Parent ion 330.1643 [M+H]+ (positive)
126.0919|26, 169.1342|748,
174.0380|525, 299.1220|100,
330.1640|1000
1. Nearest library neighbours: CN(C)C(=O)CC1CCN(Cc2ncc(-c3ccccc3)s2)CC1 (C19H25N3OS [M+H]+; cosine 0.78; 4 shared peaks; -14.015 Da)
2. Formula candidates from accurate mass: C18H23N3OS (+2.6 ppm), C10H22ClF2N7O (+8.4 ppm), C11H28N3O4PS (+9.8 ppm); 40 CHNOPSFCl formulas within 10 ppm
3. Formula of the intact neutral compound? C18H23N3OS
4. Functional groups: amide; tertiary amine; benzene ring; piperidine; thiazole
5. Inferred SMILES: CNC(=O)CC1CCN(Cc2ncc(-c3ccccc3)s2)CC1
6. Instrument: Bruker timsTOF Pro 2
7. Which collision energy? 20 eV
8. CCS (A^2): 184.3
